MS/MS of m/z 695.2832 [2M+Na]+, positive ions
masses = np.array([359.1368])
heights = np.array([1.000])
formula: C20H20N2O3
precursor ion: C40H40N4NaO6+
instrument: Bruker timsTOF Pro 2
collision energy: 20 eV
ccs: 258.4
